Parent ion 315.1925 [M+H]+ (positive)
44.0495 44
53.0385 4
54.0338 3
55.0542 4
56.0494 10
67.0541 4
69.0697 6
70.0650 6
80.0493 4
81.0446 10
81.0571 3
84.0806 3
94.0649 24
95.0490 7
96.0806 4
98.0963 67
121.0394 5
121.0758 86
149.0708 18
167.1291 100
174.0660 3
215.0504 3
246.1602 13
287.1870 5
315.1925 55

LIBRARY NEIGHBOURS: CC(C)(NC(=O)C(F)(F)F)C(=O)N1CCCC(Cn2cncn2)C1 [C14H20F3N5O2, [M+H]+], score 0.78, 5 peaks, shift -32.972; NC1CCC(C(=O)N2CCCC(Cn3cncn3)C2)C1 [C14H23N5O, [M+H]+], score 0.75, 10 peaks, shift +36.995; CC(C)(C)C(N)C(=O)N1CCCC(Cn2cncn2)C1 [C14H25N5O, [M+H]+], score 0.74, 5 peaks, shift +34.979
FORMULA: C16H22N6O
FRAGMENTS: 167.1291 C8H15N4+, 121.0758 C7H9N2+, 98.0963 C6H12N+
GROUPS: amide; piperidine; pyrazole
SMILES: C(=O)(C1CCc2cn[nH]c2C1)N1CCCC(Cn2ccnn2)C1
INSTRUMENT: Orbitrap ID-X, MSn scans merged into one pseudo-MS2
COLLISION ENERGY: stepped or merged NCE 20/30/40/45/60
